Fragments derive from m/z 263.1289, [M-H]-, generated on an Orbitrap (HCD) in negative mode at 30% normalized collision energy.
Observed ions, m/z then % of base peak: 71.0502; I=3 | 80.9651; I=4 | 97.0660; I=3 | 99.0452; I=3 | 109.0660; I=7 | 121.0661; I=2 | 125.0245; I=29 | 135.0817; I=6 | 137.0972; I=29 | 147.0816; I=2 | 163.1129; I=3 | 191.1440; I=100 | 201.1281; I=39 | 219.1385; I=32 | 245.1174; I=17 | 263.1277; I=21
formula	C15H20O4
name	(9E)-11a-hydroxy-3,6,10-trimethyl-6,7,8,11-tetrahydro-4H-cyclodeca[b]furan-2,5-dione
smiles	CC1=CCCC(C)C(=O)CC2=C(C)C(=O)OC2(O)C1
